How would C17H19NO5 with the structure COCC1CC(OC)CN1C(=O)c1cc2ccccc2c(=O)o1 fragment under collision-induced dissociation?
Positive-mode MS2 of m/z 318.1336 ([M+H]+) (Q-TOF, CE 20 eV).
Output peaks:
• 145.029|7 = C9H5O2+
• 198.092|3 = C13H12NO+
• 246.077|3 = C13H12NO4+
• 254.082|15 = C15H12NO3+
• 286.108|100 = C16H16NO4+
• 318.134|20 = C17H20NO5+
CCS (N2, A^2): 172.8
